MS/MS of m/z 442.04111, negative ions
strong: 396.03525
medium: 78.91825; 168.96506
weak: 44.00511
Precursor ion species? [M+HCOO]-
Calc. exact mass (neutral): 397.0426
Elemental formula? C19H16BrN3O2
Fragment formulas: 396.03525 C19H15BrN3O2-, 168.96506 C7H6Br-, 78.91825 Br-
Marker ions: 78.91825 = bromide
Candidate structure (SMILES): Cn1nc(-c2ccc(NC(=O)Cc3ccc(Br)cc3)cc2)ccc1=O
Which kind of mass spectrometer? Orbitrap ID-X
Energy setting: NCE 20%
